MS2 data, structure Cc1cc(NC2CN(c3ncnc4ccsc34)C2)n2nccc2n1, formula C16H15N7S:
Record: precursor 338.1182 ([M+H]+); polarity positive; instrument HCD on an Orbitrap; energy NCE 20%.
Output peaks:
[121.076:3.5];[149.082:4.5];[152.028:2.1];[187.098:32.8];[188.028:2.4];[190.043:27.3];[338.118:100.0]
